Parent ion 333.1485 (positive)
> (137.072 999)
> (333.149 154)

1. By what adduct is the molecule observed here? [M+H]+
2. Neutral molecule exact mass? 332.1404
3. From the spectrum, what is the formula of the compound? C17H21ClN4O
4. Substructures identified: amide; aniline nitrogen; benzene ring; pyrrolidine; pyrazole; aryl chloride
5. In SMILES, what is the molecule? Cc1nn(C)c(C)c1C(=O)NC1CCN(c2ccc(Cl)cc2)C1
6. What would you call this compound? N-[1-(4-chlorophenyl)pyrrolidin-3-yl]-1,3,5-trimethyl-1H-pyrazole-4-carboxamide
7. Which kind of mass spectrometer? Bruker timsTOF Pro 2
8. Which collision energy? 20 eV
9. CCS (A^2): 182.8
